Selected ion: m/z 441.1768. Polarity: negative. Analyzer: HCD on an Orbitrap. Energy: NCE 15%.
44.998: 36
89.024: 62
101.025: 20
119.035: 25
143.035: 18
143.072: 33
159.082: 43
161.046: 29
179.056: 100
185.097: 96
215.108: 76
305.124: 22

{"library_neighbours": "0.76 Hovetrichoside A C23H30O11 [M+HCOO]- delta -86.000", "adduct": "[M+HCOO]-", "formula": "C20H28O8", "fragments": "215.108 C14H15O2-; 185.097 C13H13O-; 179.056 C6H11O6-", "rdbe": "7", "smiles": "C(C#CC(O)C(C=CCCCO)OC1OC(CO)C(O)C(O)C1O)#CC=CC", "name": "Lobetyolin", "reported_from": "Platycodon grandiflorus, Codonopsis pilosula, Pratia nummularia, Codonopsis clematidea and others"}
